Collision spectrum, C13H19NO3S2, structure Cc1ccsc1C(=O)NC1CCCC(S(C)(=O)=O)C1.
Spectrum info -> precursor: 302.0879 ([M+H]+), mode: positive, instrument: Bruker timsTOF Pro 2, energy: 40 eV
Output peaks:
     Ion m/z           RA          ion
--------------------------------------
     125.006          100      C6H5OS+
     142.033           10     C6H8NOS+
      81.070            6        C6H9+
      97.011            3       C5H5S+
      99.027            3       C5H7S+
     222.096            2   C12H16NOS+
